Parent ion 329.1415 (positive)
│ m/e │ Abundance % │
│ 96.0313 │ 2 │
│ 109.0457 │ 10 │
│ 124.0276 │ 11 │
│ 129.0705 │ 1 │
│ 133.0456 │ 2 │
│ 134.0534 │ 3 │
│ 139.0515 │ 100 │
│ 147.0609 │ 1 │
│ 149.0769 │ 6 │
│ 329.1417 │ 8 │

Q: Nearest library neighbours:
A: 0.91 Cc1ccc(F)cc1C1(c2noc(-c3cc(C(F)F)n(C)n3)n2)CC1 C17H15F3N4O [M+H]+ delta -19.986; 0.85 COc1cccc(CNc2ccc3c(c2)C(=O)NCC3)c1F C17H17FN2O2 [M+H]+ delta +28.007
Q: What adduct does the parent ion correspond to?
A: [M+H]+
Q: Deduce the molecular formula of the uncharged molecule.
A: C17H17FN4O2
Q: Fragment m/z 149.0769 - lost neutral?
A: C7H8N4O2
Q: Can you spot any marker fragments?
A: 109.0457 = fluorobenzyl
Q: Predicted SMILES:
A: COc1cc(-c2nc(C3(c4cc(F)ccc4C)CC3)no2)nn1C
Q: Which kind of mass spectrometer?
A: Bruker timsTOF Pro 2
Q: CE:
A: stepped 20/40/60 eV
Q: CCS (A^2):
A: 176.0
